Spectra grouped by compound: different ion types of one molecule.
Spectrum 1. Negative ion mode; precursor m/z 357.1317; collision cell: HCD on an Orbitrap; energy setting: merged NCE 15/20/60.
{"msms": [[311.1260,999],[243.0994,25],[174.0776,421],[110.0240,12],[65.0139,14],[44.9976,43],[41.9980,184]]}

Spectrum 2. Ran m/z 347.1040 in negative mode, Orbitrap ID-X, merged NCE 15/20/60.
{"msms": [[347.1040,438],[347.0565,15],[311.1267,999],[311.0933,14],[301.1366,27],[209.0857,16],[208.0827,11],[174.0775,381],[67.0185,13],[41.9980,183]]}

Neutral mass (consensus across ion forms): 312.1335 from 357.1317 as [M+HCOO]-; 312.1346 from 347.1040 as [M+Cl]-
Predicted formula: C15H16N6O2
Assigned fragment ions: from the [M+HCOO]- precursor, 311.1260 C15H15N6O2-, 41.9980 CNO-
Which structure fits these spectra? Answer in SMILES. Cc1nccn1-c1cc(NCCNC(=O)c2ccco2)ncn1
